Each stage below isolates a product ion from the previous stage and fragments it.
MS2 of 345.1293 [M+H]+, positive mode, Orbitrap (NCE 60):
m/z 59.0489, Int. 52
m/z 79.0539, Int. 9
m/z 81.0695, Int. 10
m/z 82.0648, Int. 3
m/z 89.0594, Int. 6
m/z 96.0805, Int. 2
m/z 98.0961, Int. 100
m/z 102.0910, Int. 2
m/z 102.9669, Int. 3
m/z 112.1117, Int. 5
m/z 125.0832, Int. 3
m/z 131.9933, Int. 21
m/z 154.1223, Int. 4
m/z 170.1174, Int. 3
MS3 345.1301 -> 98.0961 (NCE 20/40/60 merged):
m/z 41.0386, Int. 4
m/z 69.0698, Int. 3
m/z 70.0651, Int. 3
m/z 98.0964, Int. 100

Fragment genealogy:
C15H25N2O3S2+ -(C9H13NO3S2)-> C6H12N+
From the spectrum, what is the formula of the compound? C15H24N2O3S2
Compound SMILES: COCC(OC)C(=O)N1CCC(CSc2nc(C)cs2)CC1
